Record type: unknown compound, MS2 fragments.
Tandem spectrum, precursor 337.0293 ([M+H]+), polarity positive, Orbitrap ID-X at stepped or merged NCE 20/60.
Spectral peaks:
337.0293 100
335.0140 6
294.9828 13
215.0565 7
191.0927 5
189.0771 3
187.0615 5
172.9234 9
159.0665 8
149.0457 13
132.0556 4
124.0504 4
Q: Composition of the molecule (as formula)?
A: C13H13BrN4O2
Q: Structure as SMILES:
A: O=C(Nc1cnc(N2CCCC2)nc1)c1ccc(Br)o1
